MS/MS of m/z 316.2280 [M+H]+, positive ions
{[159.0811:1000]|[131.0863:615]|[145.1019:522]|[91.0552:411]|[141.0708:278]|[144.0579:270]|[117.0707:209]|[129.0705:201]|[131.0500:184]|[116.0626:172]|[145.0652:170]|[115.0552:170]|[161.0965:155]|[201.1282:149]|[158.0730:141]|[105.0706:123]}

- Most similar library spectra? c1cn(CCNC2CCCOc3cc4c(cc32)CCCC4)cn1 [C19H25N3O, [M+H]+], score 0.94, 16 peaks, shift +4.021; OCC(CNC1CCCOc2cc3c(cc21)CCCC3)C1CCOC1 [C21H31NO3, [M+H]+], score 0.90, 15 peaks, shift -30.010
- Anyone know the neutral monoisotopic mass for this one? 315.2198
- Formulas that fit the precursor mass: C13H29N7S (+0.7 ppm), C17H30FNO3 (-0.8 ppm), C20H29NO2 (+2.8 ppm); 9 CHNOPSFCl formulas within 10 ppm
- Suggest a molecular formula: C20H29NO2
- Substructure-indicative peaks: 91.0552 = benzyl/tropylium
- What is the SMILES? OC1CCC(NC2CCCOc3cc4c(cc32)CCCC4)CC1
- Instrument: Bruker timsTOF Pro 2
- Energy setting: 60 eV
- CCS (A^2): 182.9
